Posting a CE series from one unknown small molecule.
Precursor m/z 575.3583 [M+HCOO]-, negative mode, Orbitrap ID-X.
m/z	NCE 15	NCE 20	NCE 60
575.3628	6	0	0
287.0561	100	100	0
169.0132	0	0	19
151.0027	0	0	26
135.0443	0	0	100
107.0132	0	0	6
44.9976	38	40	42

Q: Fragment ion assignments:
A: 135.0443 C8H7O2-, 44.9976 CHO2-
Q: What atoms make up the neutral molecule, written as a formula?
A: C32H50O6
Q: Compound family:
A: Prenol lipids
Q: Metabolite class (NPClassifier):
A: Terpenoids; Triterpenoids
Q: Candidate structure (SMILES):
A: C1(C)CC(C(OC(C)=O)C(C)(C)O)OC2CC3(C)C(=C12)CC(O)C1C2(C)CCC(=O)C(C)(C)C2CCC13C
Q: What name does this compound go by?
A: Alisol F 24-acetate
Q: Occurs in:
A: Phellodendron amurense
